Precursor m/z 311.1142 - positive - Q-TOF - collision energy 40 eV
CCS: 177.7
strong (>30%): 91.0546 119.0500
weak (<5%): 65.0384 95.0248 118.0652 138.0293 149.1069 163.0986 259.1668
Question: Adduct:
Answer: [M+H]+
Question: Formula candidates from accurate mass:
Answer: C9H19F4N2O3P (-0.1 ppm), C16H14N4O3 (+1.1 ppm), C8H18F4N4O2S (-5.6 ppm), C8H19ClN8OS (-7.0 ppm), C14H13F3N4O (+9.0 ppm); 46 CHNOPSFCl formulas within 10 ppm
Question: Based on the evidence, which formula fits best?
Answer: C16H14N4O3
Question: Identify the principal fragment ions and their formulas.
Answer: 119.0500 C8H7O+; 91.0546 C7H7+
Question: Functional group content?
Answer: amide; nitrile; benzene ring; pyrimidine
Question: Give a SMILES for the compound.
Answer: Cc1ccccc1C(=O)N1CC(n2cc(C#N)c(=O)[nH]c2=O)C1
